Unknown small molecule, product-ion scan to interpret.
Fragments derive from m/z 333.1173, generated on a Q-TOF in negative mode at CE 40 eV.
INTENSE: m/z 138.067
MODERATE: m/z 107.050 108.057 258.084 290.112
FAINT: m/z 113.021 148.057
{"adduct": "[M-H]-", "formula": "C16H16F2N4O2", "name": "5,7-difluoro-N-[6-(methoxymethyl)pyrimidin-4-yl]-1,2,3,4-tetrahydroisoquinoline-2-carboxamide", "smiles": "COCc1cc(NC(=O)N2CCc3c(F)cc(F)cc3C2)ncn1"}
